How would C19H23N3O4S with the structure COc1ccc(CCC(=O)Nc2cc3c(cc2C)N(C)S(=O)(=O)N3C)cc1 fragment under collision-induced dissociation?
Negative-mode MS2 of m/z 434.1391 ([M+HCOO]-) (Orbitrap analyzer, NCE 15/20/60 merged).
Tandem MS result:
388.1339 330
324.1718 999
308.1395 253 C18H18N3O2-
162.1028 176 C9H12N3-
146.0716 25
119.0495 157 C8H7O-
58.0292 25 C2H4NO-
44.9978 46
41.9980 21 CNO-
